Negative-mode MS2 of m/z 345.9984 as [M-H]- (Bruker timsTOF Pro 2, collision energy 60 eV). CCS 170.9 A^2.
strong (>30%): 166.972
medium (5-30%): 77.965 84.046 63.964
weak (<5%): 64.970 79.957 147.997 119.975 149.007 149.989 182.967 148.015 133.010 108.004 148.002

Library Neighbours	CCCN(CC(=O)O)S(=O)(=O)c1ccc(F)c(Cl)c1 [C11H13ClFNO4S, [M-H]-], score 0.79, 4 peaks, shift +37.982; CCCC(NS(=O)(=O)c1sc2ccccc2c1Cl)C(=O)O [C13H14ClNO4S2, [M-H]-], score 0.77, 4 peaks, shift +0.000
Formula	C13H14ClNO4S2
Fragments	166.972 C8H4ClS-, 84.046 C4H6NO-, 77.965 NO2S-, 64.970 HO2S-, 63.964 O2S-
Smiles	O=S(=O)(NC1(CO)CCOC1)c1sc2ccccc2c1Cl
Name	3-chloro-N-[3-(hydroxymethyl)oxolan-3-yl]-1-benzothiophene-2-sulfonamide
